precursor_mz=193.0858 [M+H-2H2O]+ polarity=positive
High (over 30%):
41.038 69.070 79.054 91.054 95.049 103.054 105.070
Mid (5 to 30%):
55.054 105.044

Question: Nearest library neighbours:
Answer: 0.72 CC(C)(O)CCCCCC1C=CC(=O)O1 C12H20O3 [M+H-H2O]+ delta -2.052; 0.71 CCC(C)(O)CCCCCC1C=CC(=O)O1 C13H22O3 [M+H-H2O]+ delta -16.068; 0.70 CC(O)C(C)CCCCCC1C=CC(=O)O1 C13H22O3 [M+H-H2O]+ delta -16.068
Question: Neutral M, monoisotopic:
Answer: 228.0998
Question: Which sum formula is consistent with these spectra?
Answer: C11H16O5
Question: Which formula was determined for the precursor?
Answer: C11H13O3+
Question: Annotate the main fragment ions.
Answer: 95.049 C6H7O+, 55.054 C4H7+, 41.038 C3H5+
Question: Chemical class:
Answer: Organoheterocyclic compounds > Pyrans > Pyranones and derivatives
Question: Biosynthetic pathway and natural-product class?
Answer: Polyketides / Cyclic polyketides / 2-pyrone derivatives
Question: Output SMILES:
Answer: COc1cc(=O)oc(C(C)C(C)O)c1CO
Question: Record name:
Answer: (7S,8R)-(-)-Chlamydospordiol
Question: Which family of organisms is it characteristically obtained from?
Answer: Nectriaceae
Question: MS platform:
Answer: Orbitrap ID-X
Question: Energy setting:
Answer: 60% (normalized)
